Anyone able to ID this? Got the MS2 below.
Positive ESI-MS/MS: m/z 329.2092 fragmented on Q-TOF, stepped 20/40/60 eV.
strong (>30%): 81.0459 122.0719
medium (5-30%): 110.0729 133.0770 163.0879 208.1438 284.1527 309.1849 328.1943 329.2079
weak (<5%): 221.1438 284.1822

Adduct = [M+H]+
Neutral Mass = 328.2012
Precursor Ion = C17H25N6O+
Fragments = 284.1527 C15H18N5O+, 163.0879 C9H11N2O+, 133.0770 C8H9N2+, 122.0719 C6H8N3+, 110.0729 C5H8N3+, 81.0459 C4H5N2+
Neutral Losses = C2H7N (dimethylamine or ethylamine) to 284.1527
Formula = C17H24N6O
Rdbe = 9
Groups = lactam; pyrazole; pyrimidine
Smiles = CCN1C(=O)CCC(CNc2ccnc(C)n2)C1c1cnn(C)c1
Name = (5R,6S)-1-ethyl-6-(1-methyl-1H-pyrazol-4-yl)-5-{[(2-methylpyrimidin-4-yl)amino]methyl}piperidin-2-one
